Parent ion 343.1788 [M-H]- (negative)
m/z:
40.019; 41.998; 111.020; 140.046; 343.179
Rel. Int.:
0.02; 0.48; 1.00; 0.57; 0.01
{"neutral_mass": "344.1848", "formula": "C18H24N4O3", "smiles": "CCc1ccc(C(NC(=O)N2CC3(C2)NC(=O)NC3=O)C(C)C)cc1", "instrument": "Orbitrap ID-X, MSn scans merged into one pseudo-MS2", "collision_energy": "stepped or merged NCE 20/30/40/60"}
